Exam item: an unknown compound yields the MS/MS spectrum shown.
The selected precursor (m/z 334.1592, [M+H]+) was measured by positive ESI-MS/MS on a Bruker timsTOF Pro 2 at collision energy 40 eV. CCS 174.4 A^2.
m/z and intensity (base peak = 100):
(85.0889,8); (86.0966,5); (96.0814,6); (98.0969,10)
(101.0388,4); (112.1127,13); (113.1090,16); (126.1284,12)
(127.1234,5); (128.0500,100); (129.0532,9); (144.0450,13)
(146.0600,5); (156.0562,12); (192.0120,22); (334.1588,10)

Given [M+H]+, one obtains M = 334.1592 - 1.0073 = 333.1519 Da.
How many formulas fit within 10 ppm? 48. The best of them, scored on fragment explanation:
C15H17F2N7 +1.7 ppm, 75%
C8H25FN7O2PS +2.1 ppm, 92%
C17H23N3O2S +2.5 ppm, 94%
C8H22F2N7O3P +8.8 ppm, 83%
Parsimony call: C17H23N3O2S (+2.5 ppm, RDBE 8) beats C8H25FN7O2PS, which covers the fragments equally but needs more heteroatom kinds.
Here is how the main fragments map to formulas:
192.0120 C9H6NO2S+, loss of C8H18N2
128.0500 C9H6N+, loss of C8H18N2O2S
127.1234 C7H15N2+, loss of C10H9NO2S
126.1284 C8H16N+, loss of C9H8N2O2S
113.1090 C6H13N2+, loss of C11H11NO2S
112.1127 C7H14N+, loss of C10H10N2O2S
98.0969 C6H12N+, loss of C11H12N2O2S
96.0814 C6H10N+, loss of C11H14N2O2S
85.0889 C5H11N+, loss of C12H13N2O2S
Fragment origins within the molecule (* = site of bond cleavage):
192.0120 *S(=O)(=O)c1cccc2cnccc12
128.0500 *c1cccc2cnccc12
126.1284 *CCC(C*)N(CC)CC
85.0889 *C(*)N(CC)CC
With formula C17H23N3O2S, the structure that explains the spectrum is CCN(CC)C1CCN(S(=O)(=O)c2cccc3cnccc23)C1.
Configuration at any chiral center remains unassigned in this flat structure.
